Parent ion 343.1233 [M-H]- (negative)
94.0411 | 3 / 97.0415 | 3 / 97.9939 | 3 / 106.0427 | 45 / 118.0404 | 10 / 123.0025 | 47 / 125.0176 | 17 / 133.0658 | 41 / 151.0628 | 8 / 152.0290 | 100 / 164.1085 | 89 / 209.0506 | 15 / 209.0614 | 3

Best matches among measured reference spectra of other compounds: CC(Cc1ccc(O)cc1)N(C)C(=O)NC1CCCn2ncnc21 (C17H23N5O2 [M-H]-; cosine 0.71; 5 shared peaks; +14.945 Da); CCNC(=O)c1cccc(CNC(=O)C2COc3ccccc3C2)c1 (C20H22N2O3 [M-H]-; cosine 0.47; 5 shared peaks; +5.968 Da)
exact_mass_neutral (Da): 344.1307
Possible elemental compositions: C17H20N4O2S (-0.4 ppm), C17H17F5N2 (-1.8 ppm), C14H18F6N2O (-5.1 ppm), C13H28O6S2 (-6.3 ppm); 69 CHNOPSFCl formulas within 10 ppm
Which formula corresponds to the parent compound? C17H20N4O2S
Which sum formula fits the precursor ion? C17H19N4O2S-
Product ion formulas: 164.1085 C10H14NO-, 152.0290 C6H6N3S-, 133.0658 C9H9O-, 125.0176 C5H5N2S-, 123.0025 C5H3N2S-
Suggested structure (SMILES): c1cn2cc(CNC(=O)N(C)C(C)Cc3ccc(O)cc3)nc2s1
Instrument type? Bruker timsTOF Pro 2
Which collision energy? 40 eV
Collision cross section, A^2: 180.3
